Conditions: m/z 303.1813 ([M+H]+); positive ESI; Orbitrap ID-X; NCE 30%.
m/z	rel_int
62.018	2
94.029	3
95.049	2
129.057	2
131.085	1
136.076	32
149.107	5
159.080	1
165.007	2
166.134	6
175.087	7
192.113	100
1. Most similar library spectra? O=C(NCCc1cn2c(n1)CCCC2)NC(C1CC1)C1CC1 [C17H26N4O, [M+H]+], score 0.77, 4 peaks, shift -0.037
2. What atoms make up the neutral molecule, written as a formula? C16H22N4O2
3. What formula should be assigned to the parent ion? C16H23N4O2+
4. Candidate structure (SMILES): C(CNC(=O)N1CCCC(c2cc(C)[nH]n2)C1)c1ccco1
